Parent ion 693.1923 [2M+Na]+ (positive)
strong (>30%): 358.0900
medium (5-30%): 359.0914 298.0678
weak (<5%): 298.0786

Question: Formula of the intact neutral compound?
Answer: C16H17NO7
Question: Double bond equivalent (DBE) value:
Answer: 9
Question: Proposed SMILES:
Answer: CC(=O)OCC(CO)NC(=O)COc1ccc2ccc(=O)oc2c1
Question: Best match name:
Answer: 3-hydroxy-2-{2-[(2-oxo-2H-chromen-7-yl)oxy]acetamido}propyl acetate
Question: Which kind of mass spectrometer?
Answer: Bruker timsTOF Pro 2
Question: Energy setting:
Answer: 40 eV
Question: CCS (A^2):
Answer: 234.4
